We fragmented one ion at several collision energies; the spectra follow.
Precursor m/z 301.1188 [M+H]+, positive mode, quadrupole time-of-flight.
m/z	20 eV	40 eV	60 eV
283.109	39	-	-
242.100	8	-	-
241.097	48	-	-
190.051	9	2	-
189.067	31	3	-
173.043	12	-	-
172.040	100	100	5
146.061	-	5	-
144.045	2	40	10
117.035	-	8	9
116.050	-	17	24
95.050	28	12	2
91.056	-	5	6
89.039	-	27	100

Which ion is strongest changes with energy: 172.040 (C10H6NO2+) at the low end, 89.039 (C7H5+) at the high end.
fragments: 283.109 C16H15N2O3+; 241.097 C14H13N2O2+; 189.067 C10H9N2O2+; 172.040 C10H6NO2+; 144.045 C9H6NO+; 116.050 C8H6N+; 95.050 C6H7O+; 89.039 C7H5+
formula: C16H16N2O4
smiles: O=C(O)CC1(NC(=O)c2cccc(-c3cnco3)c2)CCC1
